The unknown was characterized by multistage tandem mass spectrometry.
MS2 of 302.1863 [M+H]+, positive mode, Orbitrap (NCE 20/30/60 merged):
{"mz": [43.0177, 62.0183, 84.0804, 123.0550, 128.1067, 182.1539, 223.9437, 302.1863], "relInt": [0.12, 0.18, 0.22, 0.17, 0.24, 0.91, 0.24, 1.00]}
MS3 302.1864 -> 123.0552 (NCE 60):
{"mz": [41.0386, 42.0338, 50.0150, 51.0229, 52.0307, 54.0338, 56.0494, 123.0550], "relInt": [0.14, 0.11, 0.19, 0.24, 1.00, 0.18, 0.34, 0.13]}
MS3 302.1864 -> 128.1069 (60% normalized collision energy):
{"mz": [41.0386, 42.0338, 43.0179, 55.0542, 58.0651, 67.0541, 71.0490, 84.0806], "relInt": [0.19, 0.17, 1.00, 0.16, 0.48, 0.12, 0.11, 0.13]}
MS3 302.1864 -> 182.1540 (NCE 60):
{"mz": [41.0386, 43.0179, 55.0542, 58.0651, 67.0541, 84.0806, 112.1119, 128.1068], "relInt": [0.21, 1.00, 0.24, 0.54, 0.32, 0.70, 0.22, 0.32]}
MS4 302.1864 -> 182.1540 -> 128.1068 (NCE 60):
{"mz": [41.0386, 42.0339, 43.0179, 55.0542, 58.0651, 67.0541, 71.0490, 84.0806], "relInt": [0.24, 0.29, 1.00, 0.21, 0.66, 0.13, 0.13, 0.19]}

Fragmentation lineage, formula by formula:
C17H24N3O2+ -(C10H10N2O)-> C7H14NO+
C17H24N3O2+ -(C6H4N2O)-> C11H20NO+ -(C4H6)-> C7H14NO+
- What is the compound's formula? C17H23N3O2
- Molecular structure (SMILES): N#Cc1ccnc(OCC2CCCN(CC3CCCO3)C2)c1
